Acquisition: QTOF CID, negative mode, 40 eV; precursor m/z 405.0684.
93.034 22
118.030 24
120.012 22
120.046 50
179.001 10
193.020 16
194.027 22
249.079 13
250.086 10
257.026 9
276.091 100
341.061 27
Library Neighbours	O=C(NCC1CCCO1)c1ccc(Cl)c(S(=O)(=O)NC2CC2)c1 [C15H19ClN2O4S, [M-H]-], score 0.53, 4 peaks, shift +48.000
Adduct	[M-H]-
Formula	C19H19ClN2O4S
Precursor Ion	C19H18ClN2O4S-
Fragments	341.061 C17H13N2O4S-, 120.046 C7H6NO-, 118.030 C7H4NO-
Rdbe	11
Smiles	O=C(NC1CCOc2ccccc21)c1ccc(Cl)c(S(=O)(=O)NC2CC2)c1
